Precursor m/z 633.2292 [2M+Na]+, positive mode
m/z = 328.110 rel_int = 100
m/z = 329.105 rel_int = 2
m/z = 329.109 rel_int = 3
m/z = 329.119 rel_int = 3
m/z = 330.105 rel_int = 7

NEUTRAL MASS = 305.1198
FORMULA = C15H19N3O2S
PRECURSOR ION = C30H38N6NaO4S2+
RDBE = 8
INSTRUMENT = Bruker timsTOF Pro 2
COLLISION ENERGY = 40 eV
CCS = 246.8
